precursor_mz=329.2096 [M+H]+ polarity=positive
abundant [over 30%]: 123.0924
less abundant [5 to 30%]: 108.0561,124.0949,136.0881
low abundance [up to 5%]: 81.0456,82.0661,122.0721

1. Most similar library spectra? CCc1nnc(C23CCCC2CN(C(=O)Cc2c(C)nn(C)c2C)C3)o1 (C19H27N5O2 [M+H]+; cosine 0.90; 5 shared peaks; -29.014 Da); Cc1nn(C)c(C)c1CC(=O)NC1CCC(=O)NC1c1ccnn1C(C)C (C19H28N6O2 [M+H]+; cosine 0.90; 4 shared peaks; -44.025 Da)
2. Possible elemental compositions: C15H29N4O2P (-1.5 ppm), C19H27F3O (+2.8 ppm), C17H24N6O (+3.5 ppm), C14H28N6OS (-6.7 ppm), C18H29FO4 (-8.1 ppm); 23 CHNOPSFCl formulas within 10 ppm
3. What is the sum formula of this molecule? C17H24N6O
4. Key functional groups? amide; pyrazole
5. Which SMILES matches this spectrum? Cc1nn(C)c(C)c1CC(=O)N1CCCN(c2cccnn2)CC1
6. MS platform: Bruker timsTOF Pro 2
7. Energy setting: 60 eV
8. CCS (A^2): 168.2
